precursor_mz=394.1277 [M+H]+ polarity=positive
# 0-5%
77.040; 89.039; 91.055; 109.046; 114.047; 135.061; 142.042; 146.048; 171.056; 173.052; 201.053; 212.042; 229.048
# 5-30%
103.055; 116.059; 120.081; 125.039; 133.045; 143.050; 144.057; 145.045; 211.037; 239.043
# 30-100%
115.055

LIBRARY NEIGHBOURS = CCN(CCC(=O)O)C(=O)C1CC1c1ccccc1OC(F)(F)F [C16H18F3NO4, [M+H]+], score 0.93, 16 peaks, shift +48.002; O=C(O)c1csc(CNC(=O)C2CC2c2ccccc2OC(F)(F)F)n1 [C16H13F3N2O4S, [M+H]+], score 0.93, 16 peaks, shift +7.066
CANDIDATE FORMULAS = C11H29ClN5O2PS2 (+3.9 ppm), C20H18F3NO4 (+4.1 ppm), C11H22ClF2N5O6 (-5.7 ppm), C14H23F4NO5S (-7.3 ppm); 140 CHNOPSFCl formulas within 10 ppm
FORMULA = C20H18F3NO4
FRAGMENTS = 145.045 C7H7F2O+, 144.057 C10H8O+, 143.050 C10H7O+
SMILES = O=C(O)C(CNC(=O)C1CC1c1ccccc1OC(F)(F)F)c1ccccc1
INSTRUMENT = Bruker timsTOF Pro 2
COLLISION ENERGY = 60 eV
